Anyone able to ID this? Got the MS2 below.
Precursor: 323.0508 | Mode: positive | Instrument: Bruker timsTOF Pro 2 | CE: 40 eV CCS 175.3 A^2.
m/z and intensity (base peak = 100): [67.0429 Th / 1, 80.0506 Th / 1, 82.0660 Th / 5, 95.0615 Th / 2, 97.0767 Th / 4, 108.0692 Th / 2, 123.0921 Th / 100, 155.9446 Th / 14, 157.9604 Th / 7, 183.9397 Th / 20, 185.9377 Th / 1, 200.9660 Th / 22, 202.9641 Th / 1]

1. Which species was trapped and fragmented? [M+H]+
2. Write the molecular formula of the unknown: C13H15BrN4O
3. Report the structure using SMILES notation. Cc1c(C(C)NC(=O)c2cncc(Br)c2)cnn1C
